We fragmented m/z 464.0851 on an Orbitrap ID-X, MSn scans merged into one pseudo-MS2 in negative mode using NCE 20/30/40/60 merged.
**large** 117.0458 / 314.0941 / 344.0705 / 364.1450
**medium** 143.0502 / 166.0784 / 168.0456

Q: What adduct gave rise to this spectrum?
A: [M+Cl]-
Q: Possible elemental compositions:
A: C21H20FN3O4S (-0.4 ppm), C10H20ClF4N7O5 (+1.5 ppm), C10H25F2N5O7S2 (-1.5 ppm), C17H29Cl2NO5S (+3.1 ppm); 115 CHNOPSFCl formulas within 5 ppm
Q: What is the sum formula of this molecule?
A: C21H20FN3O4S
Q: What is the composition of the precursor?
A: C21H20ClFN3O4S-
Q: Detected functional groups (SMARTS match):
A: amide, aniline nitrogen, sulfonamide, benzene ring, aryl fluoride
Q: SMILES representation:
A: CCOc1ccc2ccccc2c1C(=O)Nc1cc2c(cc1F)N(C)S(=O)(=O)N2C
